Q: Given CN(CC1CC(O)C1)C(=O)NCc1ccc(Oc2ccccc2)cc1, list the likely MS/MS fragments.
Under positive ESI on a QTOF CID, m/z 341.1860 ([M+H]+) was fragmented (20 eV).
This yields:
S over 30%: 116.1075; 142.0869; 183.0809
M 5 to 30%: 88.0396; 98.0966; 171.1135; 323.1756; 341.1867
W up to 5%: 67.0542; 153.1029
Collision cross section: 190.6
